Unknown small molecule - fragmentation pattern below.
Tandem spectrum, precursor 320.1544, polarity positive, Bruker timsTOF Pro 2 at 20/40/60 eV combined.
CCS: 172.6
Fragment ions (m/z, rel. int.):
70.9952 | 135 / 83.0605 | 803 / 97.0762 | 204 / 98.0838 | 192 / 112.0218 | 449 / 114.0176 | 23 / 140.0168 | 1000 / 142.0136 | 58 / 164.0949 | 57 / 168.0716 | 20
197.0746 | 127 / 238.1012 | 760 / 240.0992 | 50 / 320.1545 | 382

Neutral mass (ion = [M+H]+): 320.1544 - 1.0073 = 319.1471 Da.
Got 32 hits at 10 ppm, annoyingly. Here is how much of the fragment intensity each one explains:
C15H21N5OS +1.4 ppm, 97%
C12H22FN5O2S -2.2 ppm, 97%
C13H26N3O2PS -3.8 ppm, 97%
Tie-break: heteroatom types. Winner C15H21N5OS (+1.4 ppm, RDBE 8); runner-up C12H22FN5O2S needs more element kinds.
Subformula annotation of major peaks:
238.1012 C11H16N3OS+, loss of C4H6N2
140.0168 C6H6NOS+, loss of C9H16N4
112.0218 C5H6NS+, loss of C10H16N4O
97.0762 C5H9N2+, loss of C10H13N3OS
83.0605 C4H7N2+, loss of C11H15N3OS
Everything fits Cc1nc(C)c(C(=O)N2CCN(C)C(c3nccn3C)C2)s1, a C15H21N5OS molecule.
